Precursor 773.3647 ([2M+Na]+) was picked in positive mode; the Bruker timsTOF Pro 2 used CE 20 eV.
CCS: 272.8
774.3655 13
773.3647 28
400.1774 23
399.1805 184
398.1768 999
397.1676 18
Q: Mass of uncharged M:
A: 375.1868
Q: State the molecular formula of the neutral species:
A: C21H29NO3S
Q: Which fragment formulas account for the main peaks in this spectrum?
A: 398.1768 C21H29NNaO3S+
